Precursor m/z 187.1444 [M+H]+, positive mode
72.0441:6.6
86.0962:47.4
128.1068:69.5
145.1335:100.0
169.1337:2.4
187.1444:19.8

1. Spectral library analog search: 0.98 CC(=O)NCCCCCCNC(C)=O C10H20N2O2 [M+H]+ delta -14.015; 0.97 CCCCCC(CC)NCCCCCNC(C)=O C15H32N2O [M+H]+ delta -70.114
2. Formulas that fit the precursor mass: C9H18N2O2 (+1.6 ppm)
3. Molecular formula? C9H18N2O2
4. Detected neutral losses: C2H2O (ketene) to 145.1335
5. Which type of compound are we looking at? Carboxylic acid derivatives
6. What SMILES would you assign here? CC(=O)NCCCCCNC(C)=O
7. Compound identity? N-(5-acetamidopentyl)acetamide
8. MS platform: Orbitrap ID-X
9. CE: NCE 20%
